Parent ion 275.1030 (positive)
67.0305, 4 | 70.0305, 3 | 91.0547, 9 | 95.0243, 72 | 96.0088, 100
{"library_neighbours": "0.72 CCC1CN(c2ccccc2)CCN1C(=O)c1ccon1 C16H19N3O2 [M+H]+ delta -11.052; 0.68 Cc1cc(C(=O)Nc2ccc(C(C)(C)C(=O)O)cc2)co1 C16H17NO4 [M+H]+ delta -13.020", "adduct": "[M+H]+", "candidate_formulas": "C14H14N2O4 (+1.3 ppm), C9H17F3N2O2S (-2.0 ppm), C12H19O5P (-4.7 ppm), C13H19ClO4 (-5.3 ppm), C8H16F2N2O6 (-7.0 ppm); 33 CHNOPSFCl formulas within 10 ppm", "formula": "C14H14N2O4", "precursor_ion": "C14H15N2O4+", "smiles": "O=C(c1cocn1)N1CCOc2ccccc2C1CO", "instrument": "Bruker timsTOF Pro 2", "collision_energy": "60 eV", "ccs": "241.7"}
